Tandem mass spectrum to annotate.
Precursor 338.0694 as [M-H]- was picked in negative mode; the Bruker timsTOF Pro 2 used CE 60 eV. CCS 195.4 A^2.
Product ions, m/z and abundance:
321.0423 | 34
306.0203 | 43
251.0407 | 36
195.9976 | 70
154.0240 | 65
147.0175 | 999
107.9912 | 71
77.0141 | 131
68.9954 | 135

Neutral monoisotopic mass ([M-H]-): 338.0694 + 1.0073 = 339.0767 Da
Mass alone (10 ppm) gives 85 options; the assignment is C14H12F3N5S, error +0.4 ppm, RDBE 10.
The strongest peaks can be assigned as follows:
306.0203 C13H5F3N4S-, loss of CH6N
251.0407 C13H7N4S-, loss of CH4F3N
147.0175 C5H2F3N2-, loss of C9H9N3S
77.0141 C4HN2-, loss of C10H10F3N3S
68.9954 CF3-, loss of C13H11N5S
The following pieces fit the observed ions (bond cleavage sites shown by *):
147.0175 *c1cnc(C(F)(F)F)nc1
77.0141 *c1cnc(*)nc1
68.9954 *C(F)(F)F
Result: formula C14H12F3N5S, SMILES CCc1nc(NCc2cnc(C(F)(F)F)nc2)c2ccsc2n1
